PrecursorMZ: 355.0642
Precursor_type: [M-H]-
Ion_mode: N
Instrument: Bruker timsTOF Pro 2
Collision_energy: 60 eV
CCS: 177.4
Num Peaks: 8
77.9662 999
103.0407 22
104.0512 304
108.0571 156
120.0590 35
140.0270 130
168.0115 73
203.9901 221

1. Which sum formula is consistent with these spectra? C14H17ClN4O3S
2. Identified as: 2-chloro-4-methyl-N-{[(2S,3S)-2-(1H-1,2,4-triazol-5-yl)oxolan-3-yl]methyl}benzene-1-sulfonamide
3. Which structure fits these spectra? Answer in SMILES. Cc1ccc(S(=O)(=O)NCC2CCOC2c2ncn[nH]2)c(Cl)c1
